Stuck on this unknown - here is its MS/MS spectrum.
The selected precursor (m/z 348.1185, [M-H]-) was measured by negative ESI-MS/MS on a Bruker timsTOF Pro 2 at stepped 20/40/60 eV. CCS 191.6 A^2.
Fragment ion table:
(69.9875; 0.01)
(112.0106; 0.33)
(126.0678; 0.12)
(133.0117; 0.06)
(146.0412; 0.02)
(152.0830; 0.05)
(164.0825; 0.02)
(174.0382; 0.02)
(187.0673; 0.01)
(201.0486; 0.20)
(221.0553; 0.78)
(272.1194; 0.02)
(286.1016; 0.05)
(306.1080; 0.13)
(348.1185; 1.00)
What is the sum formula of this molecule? C17H20FN3O2S. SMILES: O=C(Nc1nc(C)c(Cc2ccccc2F)s1)C(C)(C)NC(C)=O.
